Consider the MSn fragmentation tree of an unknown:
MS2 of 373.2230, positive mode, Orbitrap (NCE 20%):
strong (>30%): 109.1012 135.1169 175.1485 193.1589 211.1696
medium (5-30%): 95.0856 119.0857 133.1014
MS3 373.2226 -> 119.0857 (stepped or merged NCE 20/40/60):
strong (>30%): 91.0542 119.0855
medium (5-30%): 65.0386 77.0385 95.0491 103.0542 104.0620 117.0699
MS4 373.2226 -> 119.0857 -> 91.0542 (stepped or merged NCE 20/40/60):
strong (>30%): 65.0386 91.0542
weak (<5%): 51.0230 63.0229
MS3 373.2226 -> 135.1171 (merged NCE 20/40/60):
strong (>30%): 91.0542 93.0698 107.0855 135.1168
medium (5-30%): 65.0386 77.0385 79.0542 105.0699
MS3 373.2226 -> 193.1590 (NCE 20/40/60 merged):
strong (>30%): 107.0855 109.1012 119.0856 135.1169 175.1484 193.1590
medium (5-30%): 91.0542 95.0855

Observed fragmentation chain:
C19H33O7+ -(C10H22O7)-> C9H11+ -(C2H4)-> C7H7+
C19H33O7+ -(C9H18O7)-> C10H15+
C19H33O7+ -(C6H12O6)-> C13H21O+
ADDUCT	[M+H]+
FORMULA	C19H32O7
CLASS	Lipids and lipid-like molecules > Fatty Acyls > Fatty acyl glycosides
SMILES	CC1=CC(=O)CC(C)(C)C1CCC(C)OC1OC(CO)C(O)C(O)C1O
NAME	3,5,5-Trimethyl-4-[3-(beta-D-glucopyranosyloxy)butyl]-2-cyclohexene-1-one
